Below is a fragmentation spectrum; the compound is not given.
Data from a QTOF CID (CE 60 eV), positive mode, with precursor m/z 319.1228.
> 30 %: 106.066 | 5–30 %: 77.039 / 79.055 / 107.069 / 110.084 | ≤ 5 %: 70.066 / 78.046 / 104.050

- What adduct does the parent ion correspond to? [M+H]+
- Predicted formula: C15H18N4O2S
- Structure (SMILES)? CC(C)c1nc(S(=O)(=O)N(CCC#N)c2ccccc2)c[nH]1
- Common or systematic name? N-(2-cyanoethyl)-N-phenyl-2-(propan-2-yl)-1H-imidazole-4-sulfonamide
